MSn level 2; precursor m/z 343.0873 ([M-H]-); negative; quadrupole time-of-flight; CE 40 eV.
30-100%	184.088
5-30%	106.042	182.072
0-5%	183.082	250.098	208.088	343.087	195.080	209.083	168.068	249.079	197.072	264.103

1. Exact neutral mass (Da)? 344.0943
2. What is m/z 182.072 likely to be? C11H8N3-
3. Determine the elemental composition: C16H16N4O3S
4. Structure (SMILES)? Cc1cnc(NS(=O)(=O)c2c(C)noc2C)nc1-c1ccccc1
